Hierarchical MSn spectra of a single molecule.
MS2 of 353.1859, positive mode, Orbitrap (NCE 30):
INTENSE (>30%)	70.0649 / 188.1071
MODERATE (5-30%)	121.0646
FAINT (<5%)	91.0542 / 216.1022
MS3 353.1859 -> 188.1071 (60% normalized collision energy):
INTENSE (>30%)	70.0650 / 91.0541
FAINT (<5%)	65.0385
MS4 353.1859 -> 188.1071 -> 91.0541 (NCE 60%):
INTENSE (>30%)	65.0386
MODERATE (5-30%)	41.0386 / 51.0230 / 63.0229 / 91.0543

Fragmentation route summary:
C21H25N2O3+ -(C9H11NO2)-> C12H14NO+ -(C5H7NO)-> C7H7+
Precursor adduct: [M+H]+
Candidate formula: C21H24N2O3
Predicted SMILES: CC(NC(=O)C1CCCN1C(=O)Cc1ccccc1)c1cccc(O)c1
